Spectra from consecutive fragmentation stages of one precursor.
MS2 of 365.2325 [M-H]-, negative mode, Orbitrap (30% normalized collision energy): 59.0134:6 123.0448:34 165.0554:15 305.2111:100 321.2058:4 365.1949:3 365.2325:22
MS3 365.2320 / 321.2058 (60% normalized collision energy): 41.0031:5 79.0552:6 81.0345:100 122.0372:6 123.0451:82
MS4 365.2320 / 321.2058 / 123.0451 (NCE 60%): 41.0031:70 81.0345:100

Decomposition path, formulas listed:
C21H33O5-, minus C2H4O gives C19H29O4-, minus C12H22O2 gives C7H7O2-
{"formula": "C21H34O5", "class": "Lipids and lipid-like molecules > Fatty Acyls > Fatty alcohols", "smiles": "C(CCCCCC(C)O)CCCC(Cc1cc(O)cc(O)c1)OC(C)=O", "name": "[(2R,12S)-1-(3,5-dihydroxyphenyl)-12-hydroxytridecan-2-yl] acetate"}
